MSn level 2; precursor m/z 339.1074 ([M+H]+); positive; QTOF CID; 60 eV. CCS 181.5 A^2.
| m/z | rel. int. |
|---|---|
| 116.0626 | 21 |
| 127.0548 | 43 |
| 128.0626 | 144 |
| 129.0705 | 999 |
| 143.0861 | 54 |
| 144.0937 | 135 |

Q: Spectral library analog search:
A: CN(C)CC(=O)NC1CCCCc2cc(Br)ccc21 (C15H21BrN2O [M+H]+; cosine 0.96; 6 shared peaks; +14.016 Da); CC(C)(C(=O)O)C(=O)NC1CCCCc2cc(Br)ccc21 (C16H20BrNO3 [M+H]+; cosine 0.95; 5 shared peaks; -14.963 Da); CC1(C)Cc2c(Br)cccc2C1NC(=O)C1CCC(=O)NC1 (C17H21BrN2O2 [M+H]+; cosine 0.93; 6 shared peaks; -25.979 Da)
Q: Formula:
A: C16H23BrN2O
Q: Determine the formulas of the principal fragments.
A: 144.0937 C11H12+, 129.0705 C10H9+, 128.0626 C10H8+
Q: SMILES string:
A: CC(C)NCC(=O)NC1CCCCc2cc(Br)ccc21
